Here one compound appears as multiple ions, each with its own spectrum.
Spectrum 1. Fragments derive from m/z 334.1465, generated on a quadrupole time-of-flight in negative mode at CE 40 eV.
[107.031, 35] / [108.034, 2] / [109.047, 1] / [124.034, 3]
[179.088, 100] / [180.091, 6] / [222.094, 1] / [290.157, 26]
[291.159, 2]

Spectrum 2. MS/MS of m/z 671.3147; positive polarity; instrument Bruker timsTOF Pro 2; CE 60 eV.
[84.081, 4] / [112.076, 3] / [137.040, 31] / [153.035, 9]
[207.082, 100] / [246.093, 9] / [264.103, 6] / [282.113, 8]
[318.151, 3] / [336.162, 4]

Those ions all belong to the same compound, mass 335.1538 from 334.1465 as [M-H]-, 335.1537 from 671.3147 as [2M+H]+.
Q: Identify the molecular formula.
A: C18H22FNO4
Q: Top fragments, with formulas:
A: from the [2M+H]+ precursor, 282.113 C14H17FNO4+, 264.103 C14H15FNO3+, 207.082 C12H12FO2+, 153.035 C8H6FO2+, 137.040 C8H6FO+
Q: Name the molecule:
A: 1-{3-[(cyclopropylmethoxy)methyl]-4-fluorobenzoyl}piperidine-3-carboxylic acid
Q: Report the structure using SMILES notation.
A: O=C(O)C1CCCN(C(=O)c2ccc(F)c(COCC3CC3)c2)C1
